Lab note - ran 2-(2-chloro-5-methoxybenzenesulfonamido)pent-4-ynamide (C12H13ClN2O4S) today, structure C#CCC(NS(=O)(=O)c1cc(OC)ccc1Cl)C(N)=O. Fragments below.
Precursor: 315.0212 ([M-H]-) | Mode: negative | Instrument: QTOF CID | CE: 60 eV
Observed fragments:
77.9644 (100) 78.9726 (5) 79.9811 (3)
105.0213 (42) 120.0101 (5) 121.0168 (6)
140.9987 (33) 141.9833 (10) 156.0216 (5)
204.9575 (3)
